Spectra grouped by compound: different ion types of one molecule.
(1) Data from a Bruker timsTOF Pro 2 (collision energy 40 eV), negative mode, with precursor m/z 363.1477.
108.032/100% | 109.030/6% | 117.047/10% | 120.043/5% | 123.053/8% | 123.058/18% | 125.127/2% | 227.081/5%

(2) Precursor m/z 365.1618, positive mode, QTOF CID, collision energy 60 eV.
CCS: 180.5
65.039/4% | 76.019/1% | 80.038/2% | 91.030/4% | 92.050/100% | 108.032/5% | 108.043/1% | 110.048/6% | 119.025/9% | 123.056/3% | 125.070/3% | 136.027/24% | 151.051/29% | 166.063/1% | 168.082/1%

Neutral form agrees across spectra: 364.1550 from 363.1477 as [M-H]-, 364.1545 from 365.1618 as [M+H]+.
Question: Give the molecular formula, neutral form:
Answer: C20H20N4O3
Question: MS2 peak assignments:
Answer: from the [M-H]- precursor, 123.058 C6H7N2O-; 117.047 C7H5N2-; 108.032 C5H4N2O-
Question: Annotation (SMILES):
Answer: COc1ccc(NC(=O)NCc2ccc(OCc3cccnc3)cc2)cn1
Question: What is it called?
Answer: 3-(6-methoxypyridin-3-yl)-1-({4-[(pyridin-3-yl)methoxy]phenyl}methyl)urea
